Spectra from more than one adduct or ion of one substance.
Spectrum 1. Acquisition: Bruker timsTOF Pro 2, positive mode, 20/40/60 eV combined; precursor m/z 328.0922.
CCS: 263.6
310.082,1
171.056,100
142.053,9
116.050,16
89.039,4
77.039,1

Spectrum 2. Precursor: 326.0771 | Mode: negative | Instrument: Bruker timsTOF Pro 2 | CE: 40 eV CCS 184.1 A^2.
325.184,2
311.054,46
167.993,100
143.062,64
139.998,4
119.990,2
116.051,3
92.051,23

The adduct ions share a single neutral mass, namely 327.0849 from 328.0922 as [M+H]+; 327.0844 from 326.0771 as [M-H]-.
Q: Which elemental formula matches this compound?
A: C17H14FN3OS
Q: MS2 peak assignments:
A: from the [M+H]+ precursor, 171.056 C10H7N2O+; 142.053 C9H6N2+
Q: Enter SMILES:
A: c1c(NC(=O)c2ccn(-c3ccccc3)n2)ccc(SC)c1F
